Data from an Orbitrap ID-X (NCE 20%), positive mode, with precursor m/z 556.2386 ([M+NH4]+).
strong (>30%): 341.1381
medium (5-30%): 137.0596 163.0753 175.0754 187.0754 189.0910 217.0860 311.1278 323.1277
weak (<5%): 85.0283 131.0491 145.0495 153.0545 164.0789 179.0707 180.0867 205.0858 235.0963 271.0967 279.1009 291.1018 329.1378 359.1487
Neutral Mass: 538.2050
Precursor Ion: C26H38NO12+
Fragments: 341.1381 C20H21O5+, 323.1277 C20H19O4+, 311.1278 C19H19O4+, 217.0860 C13H13O3+, 187.0754 C12H11O2+, 175.0754 C11H11O2+, 163.0753 C10H11O2+, 137.0596 C8H9O2+
Formula: C26H34O12
Rdbe: 10
Class: Lignans, neolignans and related compounds / Lignan glycosides
Np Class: Shikimates and Phenylpropanoids; Lignans; Furanoid lignans
Groups: phenol; alcohol; methoxy; glycoside; benzene ring
Smiles: C(O)C1C(c2ccc(OC3OC(CO)C(O)C(O)C3O)c(OC)c2)OCC1(O)Cc1ccc(O)c(OC)c1
Name: Olivil 4'-O-beta-D-glucopyranoside
Reported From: Eucommia ulmoides, Cerbera manghas
